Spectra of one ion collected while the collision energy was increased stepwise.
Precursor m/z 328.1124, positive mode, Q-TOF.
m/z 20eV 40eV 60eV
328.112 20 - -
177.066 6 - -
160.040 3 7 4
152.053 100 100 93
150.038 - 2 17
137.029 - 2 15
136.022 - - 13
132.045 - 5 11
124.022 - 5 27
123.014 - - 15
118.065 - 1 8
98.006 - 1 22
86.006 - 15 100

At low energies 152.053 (C8H10NS+) dominates the spectrum; 86.006 (C3H4NS+) does so at high energies.
adduct	[M+H]+
fragments	152.053 C8H10NS+; 150.038 C8H8NS+; 137.029 C7H7NS+; 136.022 C7H6NS+; 132.045 C8H6NO+; 124.022 C6H6NS+; 123.014 C6H5NS+; 98.006 C4H4NS+
formula	C17H17N3O2S
smiles	O=C(Cc1noc2ccccc12)NC1(c2nccs2)CCCC1
